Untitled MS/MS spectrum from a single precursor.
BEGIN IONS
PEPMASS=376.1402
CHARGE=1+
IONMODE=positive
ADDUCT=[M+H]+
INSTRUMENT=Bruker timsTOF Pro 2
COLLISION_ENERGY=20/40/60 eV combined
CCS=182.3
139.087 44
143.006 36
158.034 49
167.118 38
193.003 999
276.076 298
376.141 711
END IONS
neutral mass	375.1325
precursor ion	C17H22ClF3N3O+
fragments	276.076 C13H14ClF3N+; 193.003 C8H5ClF3+; 167.118 C9H15N2O+; 143.006 C7H5ClF+; 139.087 C7H11N2O+
formula	C17H21ClF3N3O
rdbe	7
groups	tertiary amine, urea, benzene ring, piperidine, trifluoromethyl, aryl chloride
smiles	O=C1NCCCN1C1CCN(Cc2ccc(Cl)c(C(F)(F)F)c2)CC1
